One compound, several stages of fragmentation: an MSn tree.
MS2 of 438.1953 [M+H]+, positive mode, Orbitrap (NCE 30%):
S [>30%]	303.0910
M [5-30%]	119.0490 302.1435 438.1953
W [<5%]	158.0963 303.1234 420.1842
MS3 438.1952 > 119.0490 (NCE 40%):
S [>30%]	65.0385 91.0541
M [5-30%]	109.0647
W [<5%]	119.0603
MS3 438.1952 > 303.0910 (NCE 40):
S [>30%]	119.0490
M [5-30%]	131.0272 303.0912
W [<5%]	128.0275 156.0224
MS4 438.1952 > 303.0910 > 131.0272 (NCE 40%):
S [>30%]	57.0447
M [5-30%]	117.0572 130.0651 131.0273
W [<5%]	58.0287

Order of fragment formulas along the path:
C23H28N5O2S+ -(C15H21N5OS)-> C8H7O+
C23H28N5O2S+ -(C9H13N)-> C14H15N4O2S+
Formula	C23H27N5O2S
Smiles	CCc1cccc(C)c1NC(=O)CSc1nnc(CNC(=O)c2cccc(C)c2)n1C
